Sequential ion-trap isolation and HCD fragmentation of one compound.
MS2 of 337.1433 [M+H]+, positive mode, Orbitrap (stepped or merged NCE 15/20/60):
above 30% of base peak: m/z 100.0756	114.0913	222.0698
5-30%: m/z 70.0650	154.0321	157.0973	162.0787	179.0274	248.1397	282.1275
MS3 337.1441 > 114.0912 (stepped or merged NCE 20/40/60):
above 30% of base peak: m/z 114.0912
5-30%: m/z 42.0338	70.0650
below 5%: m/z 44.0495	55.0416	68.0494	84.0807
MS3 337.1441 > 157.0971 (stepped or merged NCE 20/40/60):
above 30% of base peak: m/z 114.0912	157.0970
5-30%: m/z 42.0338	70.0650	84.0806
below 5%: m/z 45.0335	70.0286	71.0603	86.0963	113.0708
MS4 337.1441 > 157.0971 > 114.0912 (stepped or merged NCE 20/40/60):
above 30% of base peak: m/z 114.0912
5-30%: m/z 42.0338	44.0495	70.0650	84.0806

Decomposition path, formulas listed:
C14H21N6O2S+ -(C8H9N5OS)-> C6H12NO+
C14H21N6O2S+ -(C7H8N4S)-> C7H13N2O2+ -(CHNO)-> C6H12NO+
FORMULA	C14H20N6O2S
SMILES	Cc1sc(-n2cnnn2)c(C(=O)NCCN2CCOCC2)c1C
